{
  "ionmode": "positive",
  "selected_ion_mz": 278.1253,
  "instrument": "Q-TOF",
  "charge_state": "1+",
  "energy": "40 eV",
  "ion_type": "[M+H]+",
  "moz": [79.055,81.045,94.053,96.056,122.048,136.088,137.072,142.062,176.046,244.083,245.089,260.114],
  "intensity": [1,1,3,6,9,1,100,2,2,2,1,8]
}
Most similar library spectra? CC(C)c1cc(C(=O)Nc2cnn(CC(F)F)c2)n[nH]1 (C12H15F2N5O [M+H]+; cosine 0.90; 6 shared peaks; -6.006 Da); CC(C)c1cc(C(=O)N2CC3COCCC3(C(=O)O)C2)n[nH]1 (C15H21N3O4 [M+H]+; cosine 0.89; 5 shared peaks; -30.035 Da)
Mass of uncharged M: 277.1175
Formulas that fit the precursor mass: C12H15N5O3 (+1.9 ppm), C10H20N3O4P (-4.0 ppm), C7H16ClN9O (+5.0 ppm); 15 CHNOPSFCl formulas within 10 ppm
Top-ranked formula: C12H15N5O3
Losses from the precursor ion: H2O (water) to 260.114
Detected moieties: carboxylic acid; amide; pyrazole
Translate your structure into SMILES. CC(C)c1cc(C(=O)Nc2ccn(CC(=O)O)n2)n[nH]1
